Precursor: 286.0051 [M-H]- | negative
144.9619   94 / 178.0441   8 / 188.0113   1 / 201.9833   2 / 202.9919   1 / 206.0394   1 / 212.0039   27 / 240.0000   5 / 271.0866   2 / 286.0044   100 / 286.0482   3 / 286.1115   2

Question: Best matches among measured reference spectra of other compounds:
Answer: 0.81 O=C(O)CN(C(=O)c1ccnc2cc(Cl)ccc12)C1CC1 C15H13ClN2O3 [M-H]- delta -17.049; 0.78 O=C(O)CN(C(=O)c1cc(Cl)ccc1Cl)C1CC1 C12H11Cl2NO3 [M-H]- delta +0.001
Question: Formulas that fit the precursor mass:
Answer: C10H10ClN3O3S (-2.7 ppm), C12H11Cl2NO3 (+2.7 ppm), C11H5F4N3S (-5.8 ppm), C8H3F2N5O5 (+7.5 ppm); 50 CHNOPSFCl formulas within 10 ppm
Question: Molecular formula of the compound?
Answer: C12H11Cl2NO3
Question: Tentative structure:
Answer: O=C(O)CN(C(=O)c1cccc(Cl)c1Cl)C1CC1
Question: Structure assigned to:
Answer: 2-[N-cyclopropyl-1-(2,3-dichlorophenyl)formamido]acetic acid
Question: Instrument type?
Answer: Bruker timsTOF Pro 2
Question: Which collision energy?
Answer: 20 eV
Question: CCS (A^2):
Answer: 161.6
